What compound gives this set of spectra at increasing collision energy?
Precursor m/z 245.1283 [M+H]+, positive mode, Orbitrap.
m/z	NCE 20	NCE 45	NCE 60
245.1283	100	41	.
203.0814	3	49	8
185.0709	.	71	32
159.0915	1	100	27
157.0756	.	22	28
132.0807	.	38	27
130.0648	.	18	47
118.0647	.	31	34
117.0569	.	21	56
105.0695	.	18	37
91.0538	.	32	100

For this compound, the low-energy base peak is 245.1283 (C14H17N2O2+) and the high-energy base peak is 91.0538 (C7H7+).
Question: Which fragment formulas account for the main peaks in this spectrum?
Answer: 203.0814 C11H11N2O2+; 185.0709 C11H9N2O+; 159.0915 C10H11N2+; 157.0756 C10H9N2+; 91.0538 C7H7+
Question: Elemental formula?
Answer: C14H16N2O2
Question: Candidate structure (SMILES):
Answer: Cc1ccccc1-n1ncc(C(=O)O)c1C(C)C
